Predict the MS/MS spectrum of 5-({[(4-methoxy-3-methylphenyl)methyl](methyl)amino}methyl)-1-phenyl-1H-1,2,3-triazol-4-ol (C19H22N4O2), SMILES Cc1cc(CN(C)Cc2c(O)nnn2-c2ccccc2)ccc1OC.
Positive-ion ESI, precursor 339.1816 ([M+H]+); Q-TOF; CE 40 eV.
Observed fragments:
135.081;100% C9H11O+
174.067;31% C9H8N3O+
117.058;9%
77.039;7% C6H5+
91.055;5% C7H7+
118.066;3% C8H8N+
CCS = 180.6
